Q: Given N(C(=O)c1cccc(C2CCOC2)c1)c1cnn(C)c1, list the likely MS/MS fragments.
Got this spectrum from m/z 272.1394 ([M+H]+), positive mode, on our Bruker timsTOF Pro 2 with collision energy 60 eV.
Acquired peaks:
mz: 77.039, int: 76 [C6H5+]; mz: 91.055, int: 1000 [C7H7+]; mz: 103.054, int: 69 [C8H7+]; mz: 107.050, int: 59 [C7H7O+]; mz: 115.055, int: 346 [C9H7+]; mz: 117.071, int: 62 [C9H9+]; mz: 119.050, int: 232 [C8H7O+]; mz: 127.055, int: 156 [C10H7+]; mz: 128.063, int: 430 [C10H8+]
